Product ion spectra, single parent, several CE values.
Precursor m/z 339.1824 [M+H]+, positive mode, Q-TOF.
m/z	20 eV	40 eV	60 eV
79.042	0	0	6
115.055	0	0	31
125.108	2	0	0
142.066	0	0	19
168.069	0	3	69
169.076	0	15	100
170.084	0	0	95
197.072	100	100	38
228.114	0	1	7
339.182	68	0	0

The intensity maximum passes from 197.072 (C12H9N2O+) at low energy to 169.076 (C11H9N2+) at high energy.
1. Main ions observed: 197.072 C12H9N2O+; 170.084 C11H10N2+; 169.076 C11H9N2+; 168.069 C11H8N2+; 142.066 C10H8N+
2. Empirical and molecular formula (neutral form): C19H22N4O2
3. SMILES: c1cc(C(=O)N(C)CCN2CCCC2=O)ccc1Nc1ccncc1
